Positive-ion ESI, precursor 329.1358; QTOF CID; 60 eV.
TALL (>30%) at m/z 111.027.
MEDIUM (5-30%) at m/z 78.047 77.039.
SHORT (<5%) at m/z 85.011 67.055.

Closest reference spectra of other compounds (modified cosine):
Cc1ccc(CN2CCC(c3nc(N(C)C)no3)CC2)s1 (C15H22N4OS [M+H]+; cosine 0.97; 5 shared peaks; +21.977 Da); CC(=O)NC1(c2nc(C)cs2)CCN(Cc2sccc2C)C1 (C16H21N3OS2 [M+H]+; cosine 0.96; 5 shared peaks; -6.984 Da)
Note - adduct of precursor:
[M+H]+
Assigned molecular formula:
C15H24N2O2S2
Q: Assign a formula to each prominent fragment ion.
111.027 C6H7S+; 78.047 C6H6+; 77.039 C6H5+; 67.055 C5H7+
double_bond_equivalents:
5
Q: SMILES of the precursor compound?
C1CS(=O)(=O)CCN1C1CCN(Cc2ccc(C)s2)CC1
Record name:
4-{1-[(5-methylthiophen-2-yl)methyl]piperidin-4-yl}-1lambda6-thiomorpholine-1,1-dione
